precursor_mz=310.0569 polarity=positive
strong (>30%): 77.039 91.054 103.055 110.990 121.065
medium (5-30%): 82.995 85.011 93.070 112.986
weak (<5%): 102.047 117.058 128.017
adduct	[M+H]+
neutral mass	309.0493
formula	C14H15NO3S2
fragments	110.990 C5H3OS+, 103.055 C8H7+, 77.039 C6H5+
smiles	CC(NC(=O)c1cccs1)c1ccc(S(C)(=O)=O)cc1
name	N-[1-(4-methanesulfonylphenyl)ethyl]thiophene-2-carboxamide
instrument	Bruker timsTOF Pro 2
collision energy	60 eV
ccs	175.9
